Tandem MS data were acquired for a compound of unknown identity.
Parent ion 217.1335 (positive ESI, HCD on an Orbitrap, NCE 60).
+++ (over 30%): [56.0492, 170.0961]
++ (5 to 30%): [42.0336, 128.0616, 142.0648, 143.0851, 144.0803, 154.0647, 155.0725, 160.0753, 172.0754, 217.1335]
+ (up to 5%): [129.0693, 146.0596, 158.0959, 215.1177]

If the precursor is [M+H]+, then M = 217.1335 - 1.0073 = 216.1262 Da.
There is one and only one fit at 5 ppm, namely C13H16N2O (error -0.2 ppm, RDBE 7).
With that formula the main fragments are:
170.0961 C12H12N+, loss of CH5NO
160.0753 C10H10NO+, loss of C3H7N
155.0725 C11H9N+, loss of C2H8NO
154.0647 C11H8N+, loss of C2H9NO
144.0803 C10H10N+, loss of C3H7NO
56.0492 C3H6N+, loss of C10H11NO
42.0336 C2H4N+, loss of C11H13NO
Fragment-to-structure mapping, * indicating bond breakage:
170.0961 *c1cc(C)ccc1C1(*)CCNCC1
Hence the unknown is Cc1ccc2c(c1)NC(=O)C21CCNCC1, corresponding to C13H16N2O.
